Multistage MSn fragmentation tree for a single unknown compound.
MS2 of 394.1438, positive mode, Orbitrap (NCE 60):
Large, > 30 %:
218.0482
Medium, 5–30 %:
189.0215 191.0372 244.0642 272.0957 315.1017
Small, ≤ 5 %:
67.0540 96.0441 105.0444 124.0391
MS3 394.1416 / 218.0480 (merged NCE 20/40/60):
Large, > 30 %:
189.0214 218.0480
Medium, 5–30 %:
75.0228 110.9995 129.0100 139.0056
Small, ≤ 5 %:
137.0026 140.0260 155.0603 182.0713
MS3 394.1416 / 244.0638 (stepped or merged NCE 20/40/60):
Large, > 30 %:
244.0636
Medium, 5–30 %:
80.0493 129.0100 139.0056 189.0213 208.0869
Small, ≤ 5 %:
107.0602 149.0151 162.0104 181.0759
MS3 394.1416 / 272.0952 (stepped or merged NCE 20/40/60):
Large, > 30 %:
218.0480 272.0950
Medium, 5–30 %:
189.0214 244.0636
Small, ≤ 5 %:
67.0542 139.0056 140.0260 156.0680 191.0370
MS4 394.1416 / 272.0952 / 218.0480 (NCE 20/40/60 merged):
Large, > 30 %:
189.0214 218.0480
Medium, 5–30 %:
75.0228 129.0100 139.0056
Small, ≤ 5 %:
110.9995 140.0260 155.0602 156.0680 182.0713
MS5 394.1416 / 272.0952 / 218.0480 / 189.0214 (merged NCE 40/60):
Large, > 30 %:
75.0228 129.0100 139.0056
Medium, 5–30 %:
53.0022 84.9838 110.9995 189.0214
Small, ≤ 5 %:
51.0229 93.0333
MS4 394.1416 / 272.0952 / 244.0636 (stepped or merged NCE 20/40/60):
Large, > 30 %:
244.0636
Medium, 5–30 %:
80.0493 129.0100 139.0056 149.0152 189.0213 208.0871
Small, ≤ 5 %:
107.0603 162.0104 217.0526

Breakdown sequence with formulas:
C21H21ClN5O+, minus C10H12N2O gives C11H9ClN3+
C21H21ClN5O+, minus C8H10N2O gives C13H11ClN3+
C21H21ClN5O+, minus C6H6N2O gives C15H15ClN3+, minus C4H6 gives C11H9ClN3+, minus CH3N gives C10H6ClN2+
C21H21ClN5O+, minus C6H6N2O gives C15H15ClN3+, minus C2H4 gives C13H11ClN3+
- Fragmented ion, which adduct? [M+H]+
- So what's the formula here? C21H20ClN5O
- Which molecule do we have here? N-{1-[6-(2-chlorophenyl)pyridazin-3-yl]piperidin-4-yl}pyridine-2-carboxamide
- Output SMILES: n1nc(-c2ccccc2Cl)ccc1N1CCC(NC(=O)c2ccccn2)CC1
